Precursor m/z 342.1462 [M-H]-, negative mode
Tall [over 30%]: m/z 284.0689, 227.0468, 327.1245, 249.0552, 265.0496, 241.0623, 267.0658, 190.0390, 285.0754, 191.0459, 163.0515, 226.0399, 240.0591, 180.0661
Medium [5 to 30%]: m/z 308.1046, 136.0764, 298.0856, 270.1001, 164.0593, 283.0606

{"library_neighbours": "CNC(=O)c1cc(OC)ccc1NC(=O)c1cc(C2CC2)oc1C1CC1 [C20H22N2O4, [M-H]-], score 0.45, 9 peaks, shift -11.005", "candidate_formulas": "C10H23ClFN7O3 (0.0 ppm), C18H21N3O4 (+0.8 ppm), C21H23ClFN (+9.2 ppm); 52 CHNOPSFCl formulas within 10 ppm", "formula": "C18H21N3O4", "fragments": "327.1245 C17H17N3O4-; 285.0754 C14H11N3O4-; 284.0689 C14H10N3O4-; 241.0623 C13H9N2O3-; 191.0459 C9H7N2O3-", "neutral_losses": "CH3 (a methyl radical) to 327.1245", "rdbe": "10", "smiles": "CNC(=O)c1cc(OC)ccc1NC(=O)c1ccc(OC(C)C)nc1", "instrument": "Bruker timsTOF Pro 2", "collision_energy": "40 eV", "ccs": "191.3"}
